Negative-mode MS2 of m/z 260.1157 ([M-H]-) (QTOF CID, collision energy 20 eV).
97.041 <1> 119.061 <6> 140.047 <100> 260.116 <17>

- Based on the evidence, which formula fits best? C12H15N5O2
- Any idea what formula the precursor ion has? C12H14N5O2-
- Annotated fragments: 140.047 C5H6N3O2-; 119.061 C7H7N2-
- Propose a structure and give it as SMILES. Cn1cc(C(=O)NC2CCCc3cn[nH]c32)[nH]c1=O
